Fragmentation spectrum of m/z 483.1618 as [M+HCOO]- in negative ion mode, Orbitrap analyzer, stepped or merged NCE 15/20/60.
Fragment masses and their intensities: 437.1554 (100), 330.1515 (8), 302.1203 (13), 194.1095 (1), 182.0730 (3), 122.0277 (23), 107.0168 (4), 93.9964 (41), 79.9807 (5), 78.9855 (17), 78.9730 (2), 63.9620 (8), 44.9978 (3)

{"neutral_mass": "438.1647", "fragments": "437.1554 C21H29N2O4S2-; 122.0277 C3H8NO2S-; 107.0168 C3H7O2S-; 93.9964 CH4NO2S-; 79.9807 H2NO2S-; 78.9855 CH3O2S-; 63.9620 O2S-", "formula": "C21H30N2O4S2", "class": "Benzenoids > Benzene and substituted derivatives > Biphenyls and derivatives", "smiles": "CC(CNS(=O)(=O)C(C)C)c1ccc(-c2ccc(CCNS(C)(=O)=O)cc2)cc1", "name": "Mibampator"}
